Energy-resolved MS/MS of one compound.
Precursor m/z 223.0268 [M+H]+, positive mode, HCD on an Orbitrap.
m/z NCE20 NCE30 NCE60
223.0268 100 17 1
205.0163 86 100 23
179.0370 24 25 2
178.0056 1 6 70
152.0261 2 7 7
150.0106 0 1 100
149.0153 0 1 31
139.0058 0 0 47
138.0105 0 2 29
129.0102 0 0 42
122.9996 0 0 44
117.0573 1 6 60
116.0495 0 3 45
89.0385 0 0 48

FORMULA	C10H7ClN2O2
SMILES	c1cccc(-c2[nH]ncc2C(=O)O)c1Cl
